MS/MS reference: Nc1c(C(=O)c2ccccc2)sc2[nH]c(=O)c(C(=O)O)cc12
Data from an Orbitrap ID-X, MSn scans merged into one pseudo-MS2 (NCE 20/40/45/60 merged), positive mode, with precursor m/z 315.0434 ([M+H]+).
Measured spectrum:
m/z:
51.0230,64.0182,79.0210,105.0335,119.0241,135.0013,162.9963,218.9863,236.9969,240.0356,297.0334,315.0439
I:
17,36,15,18,34,30,80,100,21,35,16,40
